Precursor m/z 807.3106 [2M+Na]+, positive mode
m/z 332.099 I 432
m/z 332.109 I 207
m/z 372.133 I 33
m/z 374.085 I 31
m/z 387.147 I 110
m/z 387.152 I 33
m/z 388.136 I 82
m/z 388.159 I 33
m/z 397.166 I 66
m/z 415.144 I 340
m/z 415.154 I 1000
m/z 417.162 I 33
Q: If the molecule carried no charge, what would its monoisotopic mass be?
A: 392.1597
Q: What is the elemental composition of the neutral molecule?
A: C20H20N6O3
Q: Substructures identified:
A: amide, benzene ring, pyrrolidine, furan
Q: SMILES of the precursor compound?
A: O=C(Nc1cccc(-c2nnnn2C2CC2)c1)C1CCCN1C(=O)c1ccco1
Q: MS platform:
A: Bruker timsTOF Pro 2
Q: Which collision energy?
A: 60 eV
Q: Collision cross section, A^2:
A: 264.2
